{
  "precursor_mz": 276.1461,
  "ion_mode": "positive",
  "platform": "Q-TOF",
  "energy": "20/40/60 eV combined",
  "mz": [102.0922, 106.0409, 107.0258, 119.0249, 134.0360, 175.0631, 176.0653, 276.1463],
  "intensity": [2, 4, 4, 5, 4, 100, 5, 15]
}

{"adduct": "[M+H]+", "formula": "C13H17N5O2", "precursor_ion": "C13H18N5O2+", "smiles": "Cc1nc2ccc(NC(=O)N3CCCC(O)C3)cn2n1"}
